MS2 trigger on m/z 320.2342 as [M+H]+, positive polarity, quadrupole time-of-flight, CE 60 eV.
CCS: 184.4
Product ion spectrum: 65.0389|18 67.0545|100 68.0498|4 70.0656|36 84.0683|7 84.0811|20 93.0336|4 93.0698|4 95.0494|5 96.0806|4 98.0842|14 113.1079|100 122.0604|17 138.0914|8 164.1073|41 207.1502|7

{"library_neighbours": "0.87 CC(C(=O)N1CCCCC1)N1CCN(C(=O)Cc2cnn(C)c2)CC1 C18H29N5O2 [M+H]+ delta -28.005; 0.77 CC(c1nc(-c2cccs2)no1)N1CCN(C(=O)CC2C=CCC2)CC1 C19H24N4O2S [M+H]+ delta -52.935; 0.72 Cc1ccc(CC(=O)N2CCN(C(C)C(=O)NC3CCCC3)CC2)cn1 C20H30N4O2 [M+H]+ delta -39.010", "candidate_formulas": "C17H34ClNO2 (-2.8 ppm), C18H29N3O2 (+3.0 ppm), C23H29N (-9.6 ppm); 10 CHNOPSFCl formulas within 10 ppm", "formula": "C18H29N3O2", "fragments": "164.1073 C10H14NO+; 122.0604 C7H8NO+; 113.1079 C6H13N2+; 98.0842 C5H10N2+; 84.0811 C5H10N+; 70.0656 C4H8N+; 67.0545 C5H7+; 65.0389 C5H5+", "groups": "amide, tertiary amine, piperidine, piperazine", "smiles": "CC(C(=O)N1CCCCC1)N1CCN(C(=O)C2CC=CC2)CC1"}
